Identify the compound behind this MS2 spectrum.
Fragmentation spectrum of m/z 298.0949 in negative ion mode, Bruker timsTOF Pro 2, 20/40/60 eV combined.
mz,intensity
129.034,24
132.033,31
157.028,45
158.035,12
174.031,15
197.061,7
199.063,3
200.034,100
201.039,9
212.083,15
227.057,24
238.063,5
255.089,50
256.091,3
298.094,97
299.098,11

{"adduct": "[M-H]-", "formula": "C14H13N5O3", "smiles": "O=C1CCC(c2noc(-c3cccc4[nH]c(=O)[nH]c34)n2)CN1"}
